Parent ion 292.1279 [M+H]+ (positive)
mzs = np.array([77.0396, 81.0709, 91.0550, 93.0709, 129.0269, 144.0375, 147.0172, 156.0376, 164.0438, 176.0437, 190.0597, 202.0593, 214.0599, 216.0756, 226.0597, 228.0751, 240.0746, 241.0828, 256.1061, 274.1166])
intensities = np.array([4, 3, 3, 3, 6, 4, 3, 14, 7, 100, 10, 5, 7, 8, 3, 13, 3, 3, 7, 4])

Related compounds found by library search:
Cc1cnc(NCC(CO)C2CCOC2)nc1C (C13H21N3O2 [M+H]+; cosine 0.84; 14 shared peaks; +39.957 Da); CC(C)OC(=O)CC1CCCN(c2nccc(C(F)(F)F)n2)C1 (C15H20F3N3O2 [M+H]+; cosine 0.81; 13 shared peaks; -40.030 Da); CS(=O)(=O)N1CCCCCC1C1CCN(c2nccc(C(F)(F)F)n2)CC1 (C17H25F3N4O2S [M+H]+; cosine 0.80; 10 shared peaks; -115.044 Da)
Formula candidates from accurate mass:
C9H18ClN7O2 (-1.5 ppm), C14H20ClF2NO (+1.6 ppm), C12H16F3N3O2 (+4.0 ppm), C10H13N9O2 (+4.8 ppm); 23 CHNOPSFCl formulas within 10 ppm
So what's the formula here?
C12H16F3N3O2
Fragment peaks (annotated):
256.1061 C12H13F3N3+; 228.0751 C10H9F3N3+; 190.0597 C7H7F3N3+; 176.0437 C6H5F3N3+; 164.0438 C5H5F3N3+
What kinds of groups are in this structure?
alcohol, pyrrolidine, pyrimidine, trifluoromethyl
Predicted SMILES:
OCC(CO)C1CCN(c2nccc(C(F)(F)F)n2)C1
Which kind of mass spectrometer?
Bruker timsTOF Pro 2
CE:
40 eV
Collision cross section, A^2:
162.7
